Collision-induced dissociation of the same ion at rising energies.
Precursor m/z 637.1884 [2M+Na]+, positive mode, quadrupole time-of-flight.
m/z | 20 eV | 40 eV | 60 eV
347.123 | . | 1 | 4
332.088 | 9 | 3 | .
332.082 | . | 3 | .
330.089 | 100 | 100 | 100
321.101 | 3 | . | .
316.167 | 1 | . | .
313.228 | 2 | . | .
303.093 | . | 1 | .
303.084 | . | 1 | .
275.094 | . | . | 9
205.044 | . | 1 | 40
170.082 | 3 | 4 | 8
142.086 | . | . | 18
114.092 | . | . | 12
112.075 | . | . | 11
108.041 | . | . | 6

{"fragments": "330.089 C14H17N3NaO3S+", "formula": "C14H17N3O3S", "smiles": "Cc1cc(C(=O)NCCCC(=O)O)c(C)n1-c1nccs1", "name": "4-{[2,5-dimethyl-1-(1,3-thiazol-2-yl)-1H-pyrrol-3-yl]formamido}butanoic acid"}
